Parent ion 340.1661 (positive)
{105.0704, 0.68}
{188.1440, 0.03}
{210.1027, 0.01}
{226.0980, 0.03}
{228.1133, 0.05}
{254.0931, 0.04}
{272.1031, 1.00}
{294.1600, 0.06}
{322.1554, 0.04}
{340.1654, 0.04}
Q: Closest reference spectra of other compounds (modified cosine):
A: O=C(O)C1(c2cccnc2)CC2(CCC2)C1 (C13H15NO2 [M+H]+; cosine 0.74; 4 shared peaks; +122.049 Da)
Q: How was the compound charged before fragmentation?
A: [M+H]+
Q: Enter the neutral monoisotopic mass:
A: 339.1583
Q: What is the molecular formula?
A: C19H21N3O3
Q: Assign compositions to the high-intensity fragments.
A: 294.1600 C18H20N3O+, 272.1031 C14H14N3O3+, 254.0931 C14H12N3O2+, 228.1133 C13H14N3O+, 105.0704 C8H9+
Q: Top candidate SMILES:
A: O=C(O)c1cnc(C(=O)N(CCc2ccccc2)C2CCCC2)cn1
Q: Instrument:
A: Bruker timsTOF Pro 2
Q: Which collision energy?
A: 20 eV
Q: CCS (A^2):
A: 179.3
